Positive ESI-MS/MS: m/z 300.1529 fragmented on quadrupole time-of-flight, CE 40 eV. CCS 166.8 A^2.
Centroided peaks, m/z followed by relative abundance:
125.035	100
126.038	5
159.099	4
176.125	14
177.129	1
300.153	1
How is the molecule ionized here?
[M+H]+
Formula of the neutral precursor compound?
C14H19F2N3O2
Label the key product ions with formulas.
176.125 C9H16F2N+, 159.099 C9H13F2+, 125.035 C5H5N2O2+
What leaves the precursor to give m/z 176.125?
C5H4N2O2
Give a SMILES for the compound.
Cn1nc(C(=O)N2C3CCC2CC(CC(F)F)C3)cc1O
